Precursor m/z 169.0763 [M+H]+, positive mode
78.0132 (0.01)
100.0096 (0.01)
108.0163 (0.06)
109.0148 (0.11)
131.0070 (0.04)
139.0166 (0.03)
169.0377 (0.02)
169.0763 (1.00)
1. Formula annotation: C11H8N2
2. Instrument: Orbitrap ID-X
3. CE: 20% (normalized)
